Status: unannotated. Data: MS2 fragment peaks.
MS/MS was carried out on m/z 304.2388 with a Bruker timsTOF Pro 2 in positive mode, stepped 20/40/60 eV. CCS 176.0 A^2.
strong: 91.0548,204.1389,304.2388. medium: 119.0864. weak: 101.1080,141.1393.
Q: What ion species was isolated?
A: [M+H]+
Q: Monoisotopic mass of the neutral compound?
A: 303.2311
Q: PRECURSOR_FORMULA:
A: C18H30N3O+
Q: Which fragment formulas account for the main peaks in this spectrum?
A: 204.1389 C13H18NO+; 119.0864 C9H11+; 91.0548 C7H7+
Q: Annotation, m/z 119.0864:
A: C9H11+
Q: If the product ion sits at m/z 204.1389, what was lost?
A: C5H12N2
Q: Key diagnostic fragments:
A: 91.0548 = benzyl/tropylium
Q: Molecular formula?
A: C18H29N3O
Q: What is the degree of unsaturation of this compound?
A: 6
Q: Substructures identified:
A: amide; tertiary amine; benzene ring; piperazine
Q: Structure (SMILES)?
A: CCC(C(=O)NCC(C)N1CCN(C)CC1)c1ccccc1
